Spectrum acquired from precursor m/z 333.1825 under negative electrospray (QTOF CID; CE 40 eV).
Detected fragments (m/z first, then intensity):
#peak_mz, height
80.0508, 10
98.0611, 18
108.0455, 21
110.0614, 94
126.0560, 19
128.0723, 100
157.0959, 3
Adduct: [M-H]-
Formula: C18H26N2O4
Groups: amide, benzene ring
Smiles: CCOc1ccc(CCC(=O)NCC2(C(N)=O)CCOCC2)cc1
